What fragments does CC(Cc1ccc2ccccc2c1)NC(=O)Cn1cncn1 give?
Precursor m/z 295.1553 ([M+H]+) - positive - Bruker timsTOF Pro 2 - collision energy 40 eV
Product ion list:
strong (>30%): 141.0702 [C11H9+]
medium (5-30%): 165.0701 [C13H9+] 166.0781 [C13H10+] 169.1013 [C13H13+] 181.1014
weak (<5%): 70.0401 [C2H4N3+] 115.0545 128.0624 [C10H8+] 129.0696 [C10H9+] 153.0707 [C12H9+] 154.0779 [C12H10+] 155.0855 [C12H11+] 184.1125 [C13H14N+]
Collision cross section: 161.9
